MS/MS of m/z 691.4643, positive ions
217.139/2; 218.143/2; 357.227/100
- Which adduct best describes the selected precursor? [2M+Na]+
- Deduce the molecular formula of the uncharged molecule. C18H30N4O2
- Assign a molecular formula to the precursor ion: C36H60N8NaO4+
- Instrument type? Bruker timsTOF Pro 2
- Collision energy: 20/40/60 eV combined
- Collision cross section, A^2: 259.1
